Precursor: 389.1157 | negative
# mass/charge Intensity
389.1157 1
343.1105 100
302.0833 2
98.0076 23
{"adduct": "[M+HCOO]-", "neutral_mass": "344.1170", "candidate_formulas": "C15H22Cl2N4O (+1.3 ppm), C16H19F3N2OS (+1.4 ppm), C13H26ClO6P (+5.7 ppm), C9H22FN6O3PS (-6.0 ppm); 83 CHNOPSFCl formulas within 10 ppm", "formula": "C16H19F3N2OS", "precursor_ion": "C17H20F3N2O3S-", "neutral_losses": "CH2O2 (formic acid from the adduct) to 343.1105", "smiles": "Cc1nscc1C(=O)NC12CC3CC(C1)CC(C(F)(F)F)(C3)C2", "instrument": "Bruker timsTOF Pro 2", "collision_energy": "stepped 20/40/60 eV", "ccs": "186.2"}
